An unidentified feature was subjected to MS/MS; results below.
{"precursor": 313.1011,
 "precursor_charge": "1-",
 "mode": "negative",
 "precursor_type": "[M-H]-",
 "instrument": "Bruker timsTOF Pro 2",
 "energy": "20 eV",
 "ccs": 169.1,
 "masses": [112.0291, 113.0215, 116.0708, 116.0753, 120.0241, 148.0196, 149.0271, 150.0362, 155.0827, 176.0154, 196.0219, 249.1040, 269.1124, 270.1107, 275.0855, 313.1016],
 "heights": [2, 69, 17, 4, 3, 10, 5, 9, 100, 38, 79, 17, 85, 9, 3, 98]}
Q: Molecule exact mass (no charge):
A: 314.1078
Q: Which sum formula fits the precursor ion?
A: C14H15F2N2O4-
Q: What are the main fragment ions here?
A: 269.1124 C13H15F2N2O2-; 196.0219 C9H4F2NO2-; 176.0154 C9H3FNO2-; 155.0827 C7H11N2O2-; 113.0215 C6H3F2-
Q: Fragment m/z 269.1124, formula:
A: C13H15F2N2O2-
Q: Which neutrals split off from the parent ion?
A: CO2 (carbon dioxide) to 269.1124
Q: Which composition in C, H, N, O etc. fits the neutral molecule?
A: C14H16F2N2O4
Q: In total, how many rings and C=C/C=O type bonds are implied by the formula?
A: 7
Q: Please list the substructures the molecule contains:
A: carboxylic acid; amide; benzene ring; aryl fluoride
Q: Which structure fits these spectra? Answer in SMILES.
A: CC(C)N(CC(=O)O)C(=O)CNC(=O)c1ccc(F)cc1F
